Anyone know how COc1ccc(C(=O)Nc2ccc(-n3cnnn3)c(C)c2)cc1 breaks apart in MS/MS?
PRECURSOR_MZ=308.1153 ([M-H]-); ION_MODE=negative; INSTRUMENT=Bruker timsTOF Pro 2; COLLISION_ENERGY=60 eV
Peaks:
mass|RA|label
92.0278|0.26|
118.0293|0.38|C7H4NO-
129.0452|0.04|
144.0563|0.17|C8H6N3-
145.0642|1.00|
158.0360|0.11|
172.0516|0.31|
194.0492|0.04|
194.0616|0.06|C13H8NO-
196.0396|0.04|
209.0716|0.07|
210.0556|0.13|
221.0621|0.27|C15H9O2-
222.0442|0.05|
223.0510|0.06|
235.0514|0.06|
235.0739|0.06|
237.0670|0.16|
249.0621|0.12|
264.0784|0.08|
Collision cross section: 178.9
